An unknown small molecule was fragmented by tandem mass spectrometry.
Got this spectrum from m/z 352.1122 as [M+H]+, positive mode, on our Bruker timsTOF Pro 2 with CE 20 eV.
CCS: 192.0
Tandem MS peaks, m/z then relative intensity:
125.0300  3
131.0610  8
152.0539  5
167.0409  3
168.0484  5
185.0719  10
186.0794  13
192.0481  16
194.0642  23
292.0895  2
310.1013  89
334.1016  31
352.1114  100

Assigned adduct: [M+H]+. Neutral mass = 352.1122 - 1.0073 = 351.1049 Da.
Taking C19H17N3O2S from the 94 candidates at 10 ppm (+2.2 ppm error, RDBE 13).
Diagnostic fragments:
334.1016 C19H16N3OS+, loss of water (H2O)
310.1013 C17H16N3OS+, loss of ketene (C2H2O)
194.0642 C10H12NOS+, loss of C9H6N2O
192.0481 C10H10NOS+, loss of C9H8N2O
186.0794 C11H10N2O+, loss of C8H8NOS
185.0719 C11H9N2O+, loss of C8H9NOS
168.0484 C8H10NOS+, loss of C11H8N2O
152.0539 C8H10NS+, loss of C11H8N2O2
131.0610 C8H7N2+, loss of C11H11NO2S
Assign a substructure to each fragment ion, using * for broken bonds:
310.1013 *Nc1ccc(SC2CCN(c3ccc(C#N)cc3)C2=O)cc1
194.0642 *CC(*)Sc1ccc(NC(C)=O)cc1
186.0794 *C1CCN(c2ccc(C#N)cc2)C1=O
185.0719 *C1CCN(c2ccc(C#N)cc2)C1=O
Result: N-(4-{[1-(4-cyanophenyl)-2-oxopyrrolidin-3-yl]sulfanyl}phenyl)acetamide | C19H17N3O2S | CC(=O)Nc1ccc(SC2CCN(c3ccc(C#N)cc3)C2=O)cc1
